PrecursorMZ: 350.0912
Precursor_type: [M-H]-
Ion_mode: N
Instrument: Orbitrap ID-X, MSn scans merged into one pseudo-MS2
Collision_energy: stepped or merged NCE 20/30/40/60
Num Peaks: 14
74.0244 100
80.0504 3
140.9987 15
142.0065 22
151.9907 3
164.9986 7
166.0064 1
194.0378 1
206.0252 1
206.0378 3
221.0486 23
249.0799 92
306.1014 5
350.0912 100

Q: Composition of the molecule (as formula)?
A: C16H18ClN3O4
Q: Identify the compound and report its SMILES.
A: O=C(O)CNC(=O)CN1CCC(c2nc3cc(Cl)ccc3o2)CC1
